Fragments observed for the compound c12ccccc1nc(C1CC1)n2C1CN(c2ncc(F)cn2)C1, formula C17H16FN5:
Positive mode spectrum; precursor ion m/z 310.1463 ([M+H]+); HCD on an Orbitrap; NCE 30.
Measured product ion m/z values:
+++ > 30 %: [152.0617]
++ 5–30 %: [124.0304,132.0806,185.1073,310.1461]
+ ≤ 5 %: [115.0301,142.0411]
